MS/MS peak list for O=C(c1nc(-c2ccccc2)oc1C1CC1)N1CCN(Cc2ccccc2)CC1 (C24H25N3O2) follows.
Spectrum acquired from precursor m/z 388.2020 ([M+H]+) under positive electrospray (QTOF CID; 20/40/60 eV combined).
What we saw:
  91.0548(28) = C7H7+
  103.0548(4) = C8H7+
  104.0502(7) = C7H6N+
  113.0717(5) = C5H9N2O+
  129.0706(4) = C10H9+
  156.0815(3) = C11H10N+
  184.0766(45) = C12H10NO+
  212.0716(15) = C13H10NO2+
  255.1137(10) = C15H15N2O2+
  276.1390(8)
  277.1370(4)
  281.1292(2) = C17H17N2O2+
  296.1402(4) = C17H18N3O2+
  297.1473(4) = C17H19N3O2+
  345.1603(5) = C22H21N2O2+
  388.2033(100) = C24H26N3O2+
